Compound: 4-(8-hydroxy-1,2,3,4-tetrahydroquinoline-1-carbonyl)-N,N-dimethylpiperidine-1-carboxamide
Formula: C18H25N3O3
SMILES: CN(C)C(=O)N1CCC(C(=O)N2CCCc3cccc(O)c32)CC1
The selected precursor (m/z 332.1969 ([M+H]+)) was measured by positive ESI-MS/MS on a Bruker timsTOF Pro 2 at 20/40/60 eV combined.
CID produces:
major [30-100%]: 112.0760 [C6H10NO+], 176.0710 [C10H10NO2+], 183.1131 [C9H15N2O2+], 287.1391 [C16H19N2O3+], 332.1978 [C18H26N3O3+] | moderate [5-30%]: 72.0448 [C3H6NO+], 84.0813 [C5H10N+], 92.0509 [C6H6N+], 110.0609 [C6H8NO+], 130.0658 [C9H8N+], 132.0807 [C9H10N+], 138.0549 [C7H8NO2+], 148.0759 [C9H10NO+], 150.0913 [C9H12NO+], 155.1181 [C8H15N2O+], 244.1331 [C15H18NO2+], 314.1864 [C18H24N3O2+]
CCS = 177.7
